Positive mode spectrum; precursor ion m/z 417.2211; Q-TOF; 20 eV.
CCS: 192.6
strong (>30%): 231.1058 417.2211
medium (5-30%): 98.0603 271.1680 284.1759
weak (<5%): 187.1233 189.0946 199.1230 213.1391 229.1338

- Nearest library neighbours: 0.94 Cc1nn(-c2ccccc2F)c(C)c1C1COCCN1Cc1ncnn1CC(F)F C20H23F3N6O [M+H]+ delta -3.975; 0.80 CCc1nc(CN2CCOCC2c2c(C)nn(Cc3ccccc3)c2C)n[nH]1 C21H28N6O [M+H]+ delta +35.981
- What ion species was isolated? [M+H]+
- What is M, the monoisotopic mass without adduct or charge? 416.2136
- Which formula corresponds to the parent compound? C21H26F2N6O
- Structure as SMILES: Cc1nn(Cc2ccccc2)c(C)c1C1COCCN1Cc1ncnn1CC(F)F
